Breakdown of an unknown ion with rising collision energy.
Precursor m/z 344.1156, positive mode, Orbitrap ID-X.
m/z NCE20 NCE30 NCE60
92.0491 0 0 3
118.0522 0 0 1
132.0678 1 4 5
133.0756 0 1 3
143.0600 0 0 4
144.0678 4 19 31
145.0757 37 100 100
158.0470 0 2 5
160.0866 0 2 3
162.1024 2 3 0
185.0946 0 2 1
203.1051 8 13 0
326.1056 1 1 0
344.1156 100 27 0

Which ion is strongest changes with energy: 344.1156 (C18H19ClN3O2+) at the low end, 145.0757 (C9H9N2+) at the high end.
Ion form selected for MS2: [M+H]+. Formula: C18H18ClN3O2. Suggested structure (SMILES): Cc1cc(Cl)ccc1OCC(=O)NCCc1nc2ccccc2[nH]1.
